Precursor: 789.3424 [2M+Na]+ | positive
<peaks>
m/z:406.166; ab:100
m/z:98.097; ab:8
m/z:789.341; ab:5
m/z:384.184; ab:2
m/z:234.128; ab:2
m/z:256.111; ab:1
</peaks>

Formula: C20H22FN5O2
Fragments: 98.097 C6H12N+
Groups: amide, benzene ring, pyrazole, aryl fluoride
Smiles: Cn1cc(-c2nc(C3CCCCCN3C(=O)Cc3cccc(F)c3)no2)cn1
Instrument: Bruker timsTOF Pro 2
Collision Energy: 20/40/60 eV combined
Ccs: 270.9
